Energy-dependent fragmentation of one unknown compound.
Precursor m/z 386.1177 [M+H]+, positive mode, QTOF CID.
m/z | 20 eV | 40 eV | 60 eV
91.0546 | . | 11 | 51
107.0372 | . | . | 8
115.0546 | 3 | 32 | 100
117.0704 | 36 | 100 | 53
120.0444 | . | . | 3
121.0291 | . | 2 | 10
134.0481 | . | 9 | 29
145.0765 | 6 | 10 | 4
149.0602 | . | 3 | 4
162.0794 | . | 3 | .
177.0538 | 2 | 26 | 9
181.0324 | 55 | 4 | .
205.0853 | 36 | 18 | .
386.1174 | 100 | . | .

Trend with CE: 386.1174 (C19H20N3O4S+) dominant early, 115.0546 (C9H7+) dominant late.
Q: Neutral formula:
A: C19H19N3O4S
Q: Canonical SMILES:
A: CCOc1ccc(-c2nnc(NS(=O)(=O)c3ccc4c(c3)CCC4)o2)cc1
